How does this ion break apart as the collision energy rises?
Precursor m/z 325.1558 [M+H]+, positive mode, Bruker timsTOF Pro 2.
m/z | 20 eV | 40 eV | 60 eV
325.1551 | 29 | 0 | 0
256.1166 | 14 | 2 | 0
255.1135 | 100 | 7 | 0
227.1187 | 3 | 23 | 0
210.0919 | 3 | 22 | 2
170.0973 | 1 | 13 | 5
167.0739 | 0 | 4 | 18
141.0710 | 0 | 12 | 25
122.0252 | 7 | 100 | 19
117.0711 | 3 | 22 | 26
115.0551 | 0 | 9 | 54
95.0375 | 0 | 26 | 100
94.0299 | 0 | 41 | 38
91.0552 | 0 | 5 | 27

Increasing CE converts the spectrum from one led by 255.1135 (C15H15N2O2+) to one led by 95.0375 (C5H5NO+).
{"fragments": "255.1135 C15H15N2O2+, 227.1187 C14H15N2O+, 122.0252 C6H4NO2+, 117.0711 C9H9+, 115.0551 C9H7+, 95.0375 C5H5NO+, 94.0299 C5H4NO+, 91.0552 C7H7+", "formula": "C19H20N2O3", "smiles": "O=C(NCC1Cc2ccccc21)c1ccnc(OC2CCOC2)c1"}
